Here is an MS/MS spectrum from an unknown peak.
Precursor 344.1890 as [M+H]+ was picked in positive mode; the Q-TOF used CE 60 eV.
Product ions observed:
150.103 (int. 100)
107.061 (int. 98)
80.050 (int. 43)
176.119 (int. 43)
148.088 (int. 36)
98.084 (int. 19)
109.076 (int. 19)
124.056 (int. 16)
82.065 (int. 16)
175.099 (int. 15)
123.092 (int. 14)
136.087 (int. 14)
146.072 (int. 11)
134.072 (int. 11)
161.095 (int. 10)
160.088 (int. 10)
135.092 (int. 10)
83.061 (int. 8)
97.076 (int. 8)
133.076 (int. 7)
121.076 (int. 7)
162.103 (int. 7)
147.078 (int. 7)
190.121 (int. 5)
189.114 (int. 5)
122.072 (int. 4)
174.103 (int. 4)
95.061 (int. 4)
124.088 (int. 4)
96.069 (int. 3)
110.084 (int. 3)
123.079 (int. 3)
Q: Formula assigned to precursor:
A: C18H23FN5O+
Q: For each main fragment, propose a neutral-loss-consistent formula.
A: 107.061 C6H7N2+, 98.084 C5H10N2+, 80.050 C5H6N+
Q: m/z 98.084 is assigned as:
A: C5H10N2+
Q: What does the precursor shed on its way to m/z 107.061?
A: C12H16FN3O
Q: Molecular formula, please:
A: C18H22FN5O
Q: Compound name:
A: 2-[4-(3,6-dimethylpyrazin-2-yl)piperazin-1-yl]-N-(4-fluorophenyl)acetamide
Q: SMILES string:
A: Cc1cnc(C)c(N2CCN(CC(=O)Nc3ccc(F)cc3)CC2)n1
